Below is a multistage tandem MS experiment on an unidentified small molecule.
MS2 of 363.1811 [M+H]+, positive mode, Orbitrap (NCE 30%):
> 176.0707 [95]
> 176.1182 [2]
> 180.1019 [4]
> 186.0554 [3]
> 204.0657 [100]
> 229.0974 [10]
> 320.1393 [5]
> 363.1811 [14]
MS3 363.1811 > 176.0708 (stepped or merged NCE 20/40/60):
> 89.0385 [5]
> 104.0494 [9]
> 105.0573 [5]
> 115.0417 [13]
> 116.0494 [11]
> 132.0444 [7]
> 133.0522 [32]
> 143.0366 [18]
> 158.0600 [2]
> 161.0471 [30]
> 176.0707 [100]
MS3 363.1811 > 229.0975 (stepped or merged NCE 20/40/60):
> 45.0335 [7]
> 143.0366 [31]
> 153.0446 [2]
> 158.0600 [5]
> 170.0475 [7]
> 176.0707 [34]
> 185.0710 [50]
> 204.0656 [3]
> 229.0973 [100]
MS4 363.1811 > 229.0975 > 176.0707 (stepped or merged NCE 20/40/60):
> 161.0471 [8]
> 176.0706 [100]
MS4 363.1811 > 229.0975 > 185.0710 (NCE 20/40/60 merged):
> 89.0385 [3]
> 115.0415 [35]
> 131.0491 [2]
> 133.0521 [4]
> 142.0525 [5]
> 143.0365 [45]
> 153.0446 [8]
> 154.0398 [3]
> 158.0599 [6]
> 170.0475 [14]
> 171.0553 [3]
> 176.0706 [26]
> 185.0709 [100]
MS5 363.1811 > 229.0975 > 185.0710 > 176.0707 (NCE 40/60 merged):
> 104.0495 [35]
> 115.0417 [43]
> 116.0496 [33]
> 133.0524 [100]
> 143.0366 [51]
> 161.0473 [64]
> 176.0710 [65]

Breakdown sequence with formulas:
C21H23N4O2+ -(C8H10N2)-> C13H13N2O2+ -(C3H3N)-> C10H10NO2+
C21H23N4O2+ -(C8H10N2)-> C13H13N2O2+ -(C2H4O)-> C11H9N2O+
What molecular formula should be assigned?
C21H22N4O2
Which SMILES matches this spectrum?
COc1nc(C(=O)N2CCN(c3cnccc3C)CC2)cc2ccccc12
